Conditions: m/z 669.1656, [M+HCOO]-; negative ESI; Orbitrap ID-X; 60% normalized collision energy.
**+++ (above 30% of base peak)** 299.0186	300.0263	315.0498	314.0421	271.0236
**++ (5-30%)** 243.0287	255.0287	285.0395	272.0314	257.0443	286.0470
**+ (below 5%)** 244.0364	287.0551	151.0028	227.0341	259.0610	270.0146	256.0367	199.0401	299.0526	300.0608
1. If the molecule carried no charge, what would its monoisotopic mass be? 624.1690
2. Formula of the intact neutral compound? C28H32O16
3. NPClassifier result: Shikimates and Phenylpropanoids > Flavonoids
4. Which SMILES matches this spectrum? COc1cc(-c2oc3cc(O)cc(O)c3c(=O)c2OC2OC(COC3OC(C)C(O)C(O)C3O)C(O)C(O)C2O)ccc1O
5. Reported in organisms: Calendula officinalis, Ginkgo biloba, Artemisia capillaris and 44 more
